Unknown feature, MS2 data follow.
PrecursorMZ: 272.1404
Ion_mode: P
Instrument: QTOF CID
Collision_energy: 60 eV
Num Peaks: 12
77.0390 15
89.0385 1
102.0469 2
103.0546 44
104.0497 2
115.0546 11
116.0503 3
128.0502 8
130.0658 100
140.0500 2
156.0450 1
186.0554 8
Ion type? [M+H]+
Anyone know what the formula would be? C15H17N3O2
Q: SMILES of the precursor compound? N1(C(=O)c2c(O)nc3ccccc3c2C)CCNCC1
